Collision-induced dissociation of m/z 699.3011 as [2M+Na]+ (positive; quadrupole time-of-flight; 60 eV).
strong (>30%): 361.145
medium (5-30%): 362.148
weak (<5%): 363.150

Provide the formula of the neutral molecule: C16H20F2N4O2.
